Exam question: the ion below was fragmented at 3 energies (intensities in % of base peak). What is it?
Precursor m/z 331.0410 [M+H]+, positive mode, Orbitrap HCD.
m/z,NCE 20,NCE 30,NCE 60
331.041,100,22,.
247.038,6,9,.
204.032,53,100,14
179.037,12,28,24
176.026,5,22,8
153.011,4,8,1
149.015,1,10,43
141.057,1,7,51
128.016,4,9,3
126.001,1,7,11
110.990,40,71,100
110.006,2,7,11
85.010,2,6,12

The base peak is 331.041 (C15H12ClN4OS+) when the collision energy is low and 110.990 (C5H3OS+) when it is high.
Formula	C15H11ClN4OS
Smiles	O=C(NN=Cc1cn[nH]c1-c1ccc(Cl)cc1)c1cccs1
